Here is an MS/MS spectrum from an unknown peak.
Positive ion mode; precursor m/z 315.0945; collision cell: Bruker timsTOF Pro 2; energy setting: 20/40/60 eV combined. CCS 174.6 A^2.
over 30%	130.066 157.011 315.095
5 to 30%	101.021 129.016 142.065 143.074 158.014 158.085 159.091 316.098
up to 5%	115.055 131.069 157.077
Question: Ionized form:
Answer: [M+H]+
Question: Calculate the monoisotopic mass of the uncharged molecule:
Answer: 314.0867
Question: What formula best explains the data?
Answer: C17H12F2N2O2
Question: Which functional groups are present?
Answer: amide; phenol; benzene ring; pyridine; aryl fluoride
Question: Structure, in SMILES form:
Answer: O=C(NCc1ccnc2ccccc12)c1cc(F)c(O)c(F)c1
